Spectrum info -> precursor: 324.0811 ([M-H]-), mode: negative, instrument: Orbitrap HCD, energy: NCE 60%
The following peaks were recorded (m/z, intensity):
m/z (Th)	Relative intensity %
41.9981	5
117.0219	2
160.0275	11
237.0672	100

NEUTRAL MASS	325.0885
FORMULA	C17H15N3O2S
GROUPS	amide; benzene ring
NAME	N-(5-ethyl-1,3,4-thiadiazol-2-yl)-4-phenoxybenzamide
SMILES	CCc1nnc(NC(=O)c2ccc(Oc3ccccc3)cc2)s1
